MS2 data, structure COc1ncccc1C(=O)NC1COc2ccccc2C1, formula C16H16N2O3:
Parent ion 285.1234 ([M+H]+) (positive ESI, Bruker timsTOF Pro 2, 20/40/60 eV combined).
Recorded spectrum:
77.0392[8] [C6H5+]  78.0345[17] [C5H4N+]  105.0700[18] [C8H9+]  122.0240[16] [C6H4NO2+]  133.0650[6] [C9H9O+]  136.0396[100] [C7H6NO2+]  147.0809[8]  285.1238[30] [C16H17N2O3+]
